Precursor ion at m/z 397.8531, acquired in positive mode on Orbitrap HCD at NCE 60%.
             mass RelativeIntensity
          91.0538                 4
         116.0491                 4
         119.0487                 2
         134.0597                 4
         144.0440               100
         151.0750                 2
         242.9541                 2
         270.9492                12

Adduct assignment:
[M+H]+
What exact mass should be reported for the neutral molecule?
396.8461
Deduce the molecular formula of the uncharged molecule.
C9H5I2NO
Assign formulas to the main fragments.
270.9492 C9H6INO+; 144.0440 C9H6NO+; 116.0491 C8H6N+
Proper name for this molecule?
iodoquinol
Please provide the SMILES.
Oc1c(I)cc(I)c2cccnc12
